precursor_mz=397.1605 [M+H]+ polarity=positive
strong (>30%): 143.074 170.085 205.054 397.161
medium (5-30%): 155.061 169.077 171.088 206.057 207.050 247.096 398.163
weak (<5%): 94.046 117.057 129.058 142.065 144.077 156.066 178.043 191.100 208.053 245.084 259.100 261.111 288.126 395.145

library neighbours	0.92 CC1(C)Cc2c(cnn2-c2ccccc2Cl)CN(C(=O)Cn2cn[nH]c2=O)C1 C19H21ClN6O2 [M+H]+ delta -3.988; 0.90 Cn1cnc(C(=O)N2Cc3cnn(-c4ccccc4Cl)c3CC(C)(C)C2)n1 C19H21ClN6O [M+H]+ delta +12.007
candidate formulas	C19H23ClF2N4O (+1.0 ppm), C12H22F2N8O3S (+7.2 ppm), C21H26F2O3S (-9.7 ppm); 133 CHNOPSFCl formulas within 10 ppm
formula	C19H23ClF2N4O
fragments	288.126 C16H19ClN3+; 245.084 C14H14ClN2+; 169.077 C8H10FN2O+; 155.061 C10H7N2+
smiles	CC1(C)Cc2c(cnn2-c2ccccc2Cl)CN(CC(=O)NCC(F)F)C1
instrument	Bruker timsTOF Pro 2
collision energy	stepped 20/40/60 eV
ccs	193.3
